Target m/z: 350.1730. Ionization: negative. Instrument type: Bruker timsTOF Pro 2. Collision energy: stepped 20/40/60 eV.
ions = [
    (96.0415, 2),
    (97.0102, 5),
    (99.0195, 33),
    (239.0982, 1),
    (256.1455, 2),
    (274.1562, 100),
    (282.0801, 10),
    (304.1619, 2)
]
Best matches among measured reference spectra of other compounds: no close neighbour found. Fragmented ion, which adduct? [M+HCOO]-. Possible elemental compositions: C14H28NO4P (-2.6 ppm), C16H23N3O3 (+2.8 ppm), C16H23F4N (-6.1 ppm), C16H26ClF2N (+8.6 ppm); 16 CHNOPSFCl formulas within 10 ppm. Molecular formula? C16H23N3O3. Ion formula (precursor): C17H24N3O5-. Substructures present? amide, alcohol, urea, benzene ring, piperidine. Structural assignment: c1ccccc1C1(C)CCN(C(=O)C(CO)NC(N)=O)CC1. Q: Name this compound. [3-hydroxy-1-(4-methyl-4-phenylpiperidin-1-yl)-1-oxopropan-2-yl]urea.
